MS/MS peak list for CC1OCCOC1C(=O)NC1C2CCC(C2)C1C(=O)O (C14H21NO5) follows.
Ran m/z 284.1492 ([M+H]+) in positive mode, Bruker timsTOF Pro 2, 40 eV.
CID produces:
72.0447 7 (C3H6NO+); 77.0385 4 (C6H5+); 91.0552 4 (C7H7+); 93.0341 45 (C6H5O+); 93.0698 6 (C7H9+); 101.0603 18 (C5H9O2+); 110.0606 2 (C6H8NO+); 110.0969 4 (C7H12N+); 121.0653 100 (C8H9O+); 137.0603 3 (C8H9O2+); 138.0923 10 (C8H12NO+)
CCS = 162.2
